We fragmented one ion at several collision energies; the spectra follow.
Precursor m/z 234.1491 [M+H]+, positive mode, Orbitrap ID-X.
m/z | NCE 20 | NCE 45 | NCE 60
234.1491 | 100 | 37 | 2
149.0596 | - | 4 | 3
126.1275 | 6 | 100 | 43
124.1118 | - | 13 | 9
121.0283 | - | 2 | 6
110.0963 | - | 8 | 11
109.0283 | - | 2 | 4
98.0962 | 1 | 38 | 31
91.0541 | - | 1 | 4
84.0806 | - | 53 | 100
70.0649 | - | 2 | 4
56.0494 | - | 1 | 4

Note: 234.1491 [C14H20NO2+] is the top peak at low CE, replaced by 84.0806 [C5H10N+] once the energy is high.
Q: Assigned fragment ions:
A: 126.1275 C8H16N+; 124.1118 C8H14N+; 110.0963 C7H12N+; 98.0962 C6H12N+; 84.0806 C5H10N+
Q: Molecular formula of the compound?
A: C14H19NO2
Q: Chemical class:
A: Organoheterocyclic compounds > Benzodioxanes > Benzo-1,4-dioxanes
Q: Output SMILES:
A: c1ccc2c(c1)OCC(CN1CCCCC1)O2
Q: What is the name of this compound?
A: Piperoxan
